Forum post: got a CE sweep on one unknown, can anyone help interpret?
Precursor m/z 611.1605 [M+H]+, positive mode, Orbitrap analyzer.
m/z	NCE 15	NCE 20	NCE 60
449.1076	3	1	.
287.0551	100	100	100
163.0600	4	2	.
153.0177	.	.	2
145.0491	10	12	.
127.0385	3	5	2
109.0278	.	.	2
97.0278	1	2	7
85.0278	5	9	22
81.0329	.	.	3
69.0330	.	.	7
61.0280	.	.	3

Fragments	287.0551 C15H11O6+; 145.0491 C6H9O4+; 85.0278 C4H5O2+
Formula	C27H30O16
Class	Flavonoids
Smiles	O=c1c(OC2OC(COC3OC(CO)C(O)C(O)C3O)C(O)C(O)C2O)c(-c2ccc(O)cc2)oc2cc(O)cc(O)c12
Name	Kaempferol 3-O-gentiobioside
Reported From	Senna alata, Tribulus terrestris, Meconopsis horridula and others
